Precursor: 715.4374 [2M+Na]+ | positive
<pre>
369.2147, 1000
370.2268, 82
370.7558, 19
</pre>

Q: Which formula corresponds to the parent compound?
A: C20H30N2O3
Q: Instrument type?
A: Bruker timsTOF Pro 2
Q: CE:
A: 40 eV
